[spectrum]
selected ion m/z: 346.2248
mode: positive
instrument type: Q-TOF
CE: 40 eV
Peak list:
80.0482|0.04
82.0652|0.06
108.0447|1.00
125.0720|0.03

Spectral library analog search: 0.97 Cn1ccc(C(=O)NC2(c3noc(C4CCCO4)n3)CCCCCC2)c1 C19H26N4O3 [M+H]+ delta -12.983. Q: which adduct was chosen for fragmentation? [M+H]+. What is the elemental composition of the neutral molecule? C18H27N5O2. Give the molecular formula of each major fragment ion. 108.0447 C6H6NO+, 82.0652 C5H8N+, 80.0482 C5H6N+. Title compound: N-(1-{5-[(dimethylamino)methyl]-1,2,4-oxadiazol-3-yl}cycloheptyl)-1-methyl-1H-pyrrole-2-carboxamide. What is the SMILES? CN(C)Cc1nc(C2(NC(=O)c3cccn3C)CCCCCC2)no1.
